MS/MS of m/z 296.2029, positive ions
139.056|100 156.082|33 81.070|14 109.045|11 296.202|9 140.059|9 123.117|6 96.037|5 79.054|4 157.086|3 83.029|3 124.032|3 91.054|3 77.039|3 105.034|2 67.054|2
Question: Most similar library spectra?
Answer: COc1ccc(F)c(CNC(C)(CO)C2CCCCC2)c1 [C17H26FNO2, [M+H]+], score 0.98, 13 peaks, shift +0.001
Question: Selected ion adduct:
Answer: [M+H]+
Question: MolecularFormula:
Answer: C17H26FNO2
Question: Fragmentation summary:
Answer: 156.082 C8H11FNO+, 139.056 C8H8FO+, 123.117 C9H15+, 109.045 C7H6F+, 96.037 C6H5F+, 83.029 C5H4F+, 81.070 C6H9+, 79.054 C6H7+
Question: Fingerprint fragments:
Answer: 109.045 = fluorobenzyl; 91.054 = benzyl/tropylium; 77.039 = phenyl
Question: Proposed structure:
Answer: COc1cccc(CNC(C)(CO)C2CCCCC2)c1F
Question: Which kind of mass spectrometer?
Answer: Bruker timsTOF Pro 2
Question: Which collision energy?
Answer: stepped 20/40/60 eV
Question: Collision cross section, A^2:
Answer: 171.8
